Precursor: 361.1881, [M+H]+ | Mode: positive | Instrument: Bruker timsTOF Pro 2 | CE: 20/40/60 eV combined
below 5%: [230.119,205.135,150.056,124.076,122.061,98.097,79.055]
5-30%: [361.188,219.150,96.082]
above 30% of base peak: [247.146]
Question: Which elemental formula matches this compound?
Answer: C18H24N4O4
Question: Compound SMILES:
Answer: COCc1nc(C2CCCCCN2C(=O)c2noc3c2CCCC3)no1
Question: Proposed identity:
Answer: 3-{2-[5-(methoxymethyl)-1,2,4-oxadiazol-3-yl]azepane-1-carbonyl}-4,5,6,7-tetrahydro-1,2-benzoxazole
